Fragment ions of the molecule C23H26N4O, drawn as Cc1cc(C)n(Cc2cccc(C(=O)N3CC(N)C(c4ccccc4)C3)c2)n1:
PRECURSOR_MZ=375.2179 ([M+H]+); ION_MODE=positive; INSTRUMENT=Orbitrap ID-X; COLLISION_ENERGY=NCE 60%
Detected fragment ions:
large, > 30 %:
91.054 [C7H7+] 119.049 [C8H7O+]
medium, 5–30 %:
65.038 89.038 [C7H5+] 109.076 [C6H9N2+] 117.070 [C9H9+] 132.081 [C9H10N+] 137.059 143.073 [C10H9N+] 144.081 [C10H10N+] 146.060 [C9H8NO+] 170.084 [C11H10N2+] 185.108 [C12H13N2+] 213.103 [C13H13N2O+]
small, ≤ 5 %:
115.054 [C9H7+] 117.057 [C8H7N+] 130.065 [C9H8N+] 158.060 [C10H8NO+] 160.076 [C10H10NO+]
